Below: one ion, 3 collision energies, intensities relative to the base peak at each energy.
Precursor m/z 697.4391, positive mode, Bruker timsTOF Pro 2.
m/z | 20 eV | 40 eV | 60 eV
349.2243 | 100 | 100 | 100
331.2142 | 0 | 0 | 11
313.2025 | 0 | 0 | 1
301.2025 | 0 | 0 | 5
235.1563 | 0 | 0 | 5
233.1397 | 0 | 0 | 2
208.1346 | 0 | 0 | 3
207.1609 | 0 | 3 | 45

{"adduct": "[2M+H]+", "fragments": "349.2243 C18H29N4O3+, 331.2142 C18H27N4O2+, 207.1609 C11H19N4+", "formula": "C18H28N4O3", "smiles": "OC(C(=O)N1CCC(c2nnc3n2CCCC3)CC1)C1CCOCC1"}
